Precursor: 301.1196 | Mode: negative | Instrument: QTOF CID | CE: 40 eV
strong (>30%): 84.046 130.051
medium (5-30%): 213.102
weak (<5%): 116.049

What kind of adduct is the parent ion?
[M-H]-
Give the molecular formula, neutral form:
C16H18N2O4
Detected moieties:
carboxylic acid, amide, benzene ring, indole, morpholine
Structure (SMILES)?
O=C(O)C1CN(C(=O)CCc2c[nH]c3ccccc23)CCO1
